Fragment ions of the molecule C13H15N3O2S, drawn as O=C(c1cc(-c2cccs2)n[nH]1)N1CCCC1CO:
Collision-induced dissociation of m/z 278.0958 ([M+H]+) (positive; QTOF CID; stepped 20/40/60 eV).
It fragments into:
Product m/z = 77.039,84.081,94.995,97.011,102.092,121.011,122.007,149.018,177.013,179.010,260.086,278.096
I = 0.11,0.51,0.04,0.23,0.10,0.39,0.36,0.04,1.00,0.06,0.14,0.58
assignment = -,C5H10N+,-,-,C5H12NO+,-,-,C7H5N2S+,C8H5N2OS+,-,C13H14N3OS+,C13H16N3O2S+
CCS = 162.6
